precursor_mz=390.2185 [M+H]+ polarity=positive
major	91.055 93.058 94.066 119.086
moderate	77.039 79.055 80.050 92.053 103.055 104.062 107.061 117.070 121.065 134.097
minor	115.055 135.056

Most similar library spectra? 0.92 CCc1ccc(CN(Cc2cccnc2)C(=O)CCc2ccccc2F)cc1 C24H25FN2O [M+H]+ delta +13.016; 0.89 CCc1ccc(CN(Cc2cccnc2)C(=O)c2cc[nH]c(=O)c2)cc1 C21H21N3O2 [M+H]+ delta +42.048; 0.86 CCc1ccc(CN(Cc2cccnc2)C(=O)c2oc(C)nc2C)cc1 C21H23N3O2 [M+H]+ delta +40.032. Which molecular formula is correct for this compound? C24H27N3O2. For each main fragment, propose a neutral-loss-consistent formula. 134.097 C9H12N+, 119.086 C9H11+, 94.066 C6H8N+, 93.058 C6H7N+, 91.055 C7H7+. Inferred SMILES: CCc1ccc(CN(Cc2cccnc2)C(=O)NCc2cccc(OC)c2)cc1. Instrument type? Bruker timsTOF Pro 2. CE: 60 eV. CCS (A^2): 188.0.
